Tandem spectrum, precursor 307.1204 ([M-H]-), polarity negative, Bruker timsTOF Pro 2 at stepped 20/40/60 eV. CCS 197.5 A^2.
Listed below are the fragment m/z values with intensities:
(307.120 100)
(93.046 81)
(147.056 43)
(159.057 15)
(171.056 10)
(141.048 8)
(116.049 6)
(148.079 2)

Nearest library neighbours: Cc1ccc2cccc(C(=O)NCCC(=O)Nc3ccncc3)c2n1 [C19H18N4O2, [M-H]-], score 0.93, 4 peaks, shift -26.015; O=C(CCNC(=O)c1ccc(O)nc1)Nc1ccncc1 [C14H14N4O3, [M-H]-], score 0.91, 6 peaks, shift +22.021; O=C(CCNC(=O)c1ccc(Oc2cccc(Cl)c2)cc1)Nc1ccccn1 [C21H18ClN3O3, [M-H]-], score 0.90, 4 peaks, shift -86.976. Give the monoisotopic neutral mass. 308.1273. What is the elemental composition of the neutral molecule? C17H16N4O2. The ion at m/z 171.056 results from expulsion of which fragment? C7H8N2O. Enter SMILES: O=C(CCNC(=O)c1ccc2[nH]ccc2c1)Nc1ccncc1.
